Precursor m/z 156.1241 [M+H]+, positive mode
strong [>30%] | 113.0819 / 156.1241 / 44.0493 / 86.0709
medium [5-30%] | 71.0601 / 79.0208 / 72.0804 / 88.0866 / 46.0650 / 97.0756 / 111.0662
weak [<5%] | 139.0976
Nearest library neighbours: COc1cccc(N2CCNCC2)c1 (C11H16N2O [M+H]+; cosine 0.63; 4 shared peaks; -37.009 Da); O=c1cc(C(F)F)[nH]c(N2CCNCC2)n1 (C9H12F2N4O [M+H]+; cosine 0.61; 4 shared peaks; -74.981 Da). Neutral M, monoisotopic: 155.1171. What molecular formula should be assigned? C6H13N5. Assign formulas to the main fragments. 113.0819 C4H9N4+; 111.0662 C4H7N4+; 97.0756 C5H9N2+; 88.0866 C3H10N3+; 86.0709 C3H8N3+; 71.0601 C3H7N2+; 46.0650 C2H8N+; 44.0493 C2H6N+. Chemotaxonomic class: Organoheterocyclic compounds > Triazines > Aminotriazines. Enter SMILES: CC1N=C(N)NC(N(C)C)=N1. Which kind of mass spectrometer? Orbitrap ID-X. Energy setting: NCE 30%.
